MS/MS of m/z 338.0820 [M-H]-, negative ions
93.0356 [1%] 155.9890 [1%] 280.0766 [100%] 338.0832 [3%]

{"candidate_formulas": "C14H17N3O5S (+1.1 ppm), C8H19F2N3O7S (-5.6 ppm), C13H18N5O2PS (-7.7 ppm), C9H15F2N7O3S (-9.6 ppm); 85 CHNOPSFCl formulas within 10 ppm", "formula": "C14H17N3O5S", "fragments": "280.0766 C12H14N3O3S-", "smiles": "CC(C)n1ccc(NS(=O)(=O)c2ccc(OCC(=O)O)cc2)n1", "instrument": "Bruker timsTOF Pro 2", "collision_energy": "20 eV", "ccs": "170.1"}
